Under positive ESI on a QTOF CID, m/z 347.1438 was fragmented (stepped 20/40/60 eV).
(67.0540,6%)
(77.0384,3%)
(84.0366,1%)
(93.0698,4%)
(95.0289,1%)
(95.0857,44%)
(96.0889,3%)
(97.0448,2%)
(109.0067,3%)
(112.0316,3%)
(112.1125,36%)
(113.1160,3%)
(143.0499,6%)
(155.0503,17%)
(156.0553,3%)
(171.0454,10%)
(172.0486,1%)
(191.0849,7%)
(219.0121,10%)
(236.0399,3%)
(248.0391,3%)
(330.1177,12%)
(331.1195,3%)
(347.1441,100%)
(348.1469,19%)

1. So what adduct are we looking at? [M+H]+
2. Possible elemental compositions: C15H23FN2O4S (+0.8 ppm), C14H21F2N4O2P (-1.4 ppm), C26H18O (+2.2 ppm), C21H18F4 (+6.0 ppm), C11H16F6N6 (+7.1 ppm); 76 CHNOPSFCl formulas within 10 ppm
3. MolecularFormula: C15H23FN2O4S
4. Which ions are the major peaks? 155.0503 C8H8FO2+; 112.1125 C7H14N+; 95.0857 C7H11+
5. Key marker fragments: 77.0384 = phenyl
6. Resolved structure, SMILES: COc1cc(F)c(S(=O)(=O)NC2CCCCC2CN)cc1OC
